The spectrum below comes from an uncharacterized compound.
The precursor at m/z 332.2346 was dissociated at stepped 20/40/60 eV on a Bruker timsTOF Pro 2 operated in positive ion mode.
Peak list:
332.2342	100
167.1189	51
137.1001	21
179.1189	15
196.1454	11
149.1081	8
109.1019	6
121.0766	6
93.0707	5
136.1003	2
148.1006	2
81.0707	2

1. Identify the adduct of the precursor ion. [M+H]+
2. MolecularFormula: C19H29N3O2
3. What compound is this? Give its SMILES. CCn1ccnc1C1OCCC1CNC(=O)C=C1CCC(C)CC1
